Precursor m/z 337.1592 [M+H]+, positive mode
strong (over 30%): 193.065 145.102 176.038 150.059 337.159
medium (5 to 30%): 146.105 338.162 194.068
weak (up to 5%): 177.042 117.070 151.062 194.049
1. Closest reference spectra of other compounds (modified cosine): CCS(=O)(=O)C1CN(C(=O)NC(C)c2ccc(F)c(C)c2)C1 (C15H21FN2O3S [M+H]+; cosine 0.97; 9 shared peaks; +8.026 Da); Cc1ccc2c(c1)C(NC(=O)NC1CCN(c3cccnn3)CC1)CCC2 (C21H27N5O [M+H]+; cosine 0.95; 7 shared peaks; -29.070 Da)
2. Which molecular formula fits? C17H24N2O3S
3. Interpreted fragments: 176.038 C6H10NO3S+; 150.059 C5H12NO2S+; 145.102 C11H13+
4. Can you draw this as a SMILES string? CC1CCC(NC(=O)N2CCC(S(C)(=O)=O)C2)c2ccccc21
5. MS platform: Bruker timsTOF Pro 2
6. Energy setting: 20 eV
